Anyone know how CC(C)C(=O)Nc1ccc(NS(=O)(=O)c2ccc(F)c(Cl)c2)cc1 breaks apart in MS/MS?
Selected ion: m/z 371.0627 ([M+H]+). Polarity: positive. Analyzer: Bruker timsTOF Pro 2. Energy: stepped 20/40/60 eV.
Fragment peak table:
(80.0494,79)
(107.0608,999) <C6H7N2+>
(117.0707,24)
(177.1029,116)
(178.1106,42) <C10H14N2O+>
(371.0634,661) <C16H17ClFN2O3S+>
